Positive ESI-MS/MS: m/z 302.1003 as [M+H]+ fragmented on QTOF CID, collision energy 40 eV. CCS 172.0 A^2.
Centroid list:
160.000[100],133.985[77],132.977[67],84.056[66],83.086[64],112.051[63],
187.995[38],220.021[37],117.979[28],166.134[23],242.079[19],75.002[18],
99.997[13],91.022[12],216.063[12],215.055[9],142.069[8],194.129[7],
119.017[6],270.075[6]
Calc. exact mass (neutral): 301.0919
Composition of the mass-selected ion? C12H20N3O2S2+
Which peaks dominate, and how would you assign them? 160.000 C4H6N3S2+, 133.985 C2H4N3S2+, 83.086 C6H11+
Determine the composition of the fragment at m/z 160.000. C4H6N3S2+
Which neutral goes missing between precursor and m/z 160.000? C8H14O2
Neutral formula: C12H19N3O2S2
Index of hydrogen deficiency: 5
What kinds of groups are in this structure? ester, methoxy, aniline nitrogen, thioether
Deduced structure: n1nc(SC(C)C(=O)OC)sc1NC1CCCCC1
